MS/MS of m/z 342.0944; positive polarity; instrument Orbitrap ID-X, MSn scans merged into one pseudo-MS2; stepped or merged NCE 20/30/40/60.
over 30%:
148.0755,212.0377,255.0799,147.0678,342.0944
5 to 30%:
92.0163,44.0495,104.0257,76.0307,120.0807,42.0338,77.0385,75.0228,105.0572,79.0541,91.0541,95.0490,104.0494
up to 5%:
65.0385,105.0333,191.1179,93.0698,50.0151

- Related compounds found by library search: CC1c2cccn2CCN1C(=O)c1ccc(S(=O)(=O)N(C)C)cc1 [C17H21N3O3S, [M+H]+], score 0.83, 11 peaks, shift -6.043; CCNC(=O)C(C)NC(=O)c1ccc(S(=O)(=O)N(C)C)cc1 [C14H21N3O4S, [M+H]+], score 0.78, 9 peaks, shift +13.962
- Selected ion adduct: [M+H]+
- Monoisotopic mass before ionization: 341.0868
- Formula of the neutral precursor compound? C14H19N3O3S2
- Annotated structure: CCSC1=NCCN1C(=O)c1ccc(S(=O)(=O)N(C)C)cc1
